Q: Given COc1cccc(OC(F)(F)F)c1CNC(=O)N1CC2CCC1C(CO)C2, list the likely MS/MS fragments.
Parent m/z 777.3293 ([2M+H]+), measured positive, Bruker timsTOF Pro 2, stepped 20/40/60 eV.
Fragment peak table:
389.168;1000 "C18H24F3N2O4+", 205.048;248 "C9H8F3O2+", 168.102;130 "C9H14NO2+", 150.092;53, 107.087;38
CCS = 260.8
